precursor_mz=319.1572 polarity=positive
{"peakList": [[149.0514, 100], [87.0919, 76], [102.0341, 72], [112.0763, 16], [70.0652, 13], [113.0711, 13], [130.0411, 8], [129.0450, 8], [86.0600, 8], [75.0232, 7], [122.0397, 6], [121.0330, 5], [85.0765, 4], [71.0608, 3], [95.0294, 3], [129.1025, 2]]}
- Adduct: [M+H]+
- Monoisotopic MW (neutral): 318.1492
- Best-fit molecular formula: C16H19FN4O2
- Fragmentation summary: 149.0514 C8H6FN2+, 102.0341 C7H4N+, 87.0919 C4H11N2+
- Mass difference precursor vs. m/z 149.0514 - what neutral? C8H14N2O2
- Propose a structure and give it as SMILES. CC(=O)N1CCN(C(=O)CCNc2ccc(C#N)cc2F)CC1
- Instrument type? Bruker timsTOF Pro 2
- Collision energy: 60 eV
- CCS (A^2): 171.2
